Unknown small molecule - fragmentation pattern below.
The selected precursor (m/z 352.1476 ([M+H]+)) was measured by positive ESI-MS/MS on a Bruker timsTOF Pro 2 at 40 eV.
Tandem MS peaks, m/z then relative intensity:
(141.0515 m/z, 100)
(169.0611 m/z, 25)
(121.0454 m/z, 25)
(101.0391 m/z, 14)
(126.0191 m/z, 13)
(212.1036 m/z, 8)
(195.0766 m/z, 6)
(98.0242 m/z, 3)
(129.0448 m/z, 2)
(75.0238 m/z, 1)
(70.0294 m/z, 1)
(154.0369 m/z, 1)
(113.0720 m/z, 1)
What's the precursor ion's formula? C17H20F2N3O3+
Which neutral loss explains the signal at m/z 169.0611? C10H11F2N
Elemental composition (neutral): C17H19F2N3O3
Deduced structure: COc1cc(C(=O)N2CCN(C(C)c3ccc(F)cc3F)CC2)on1
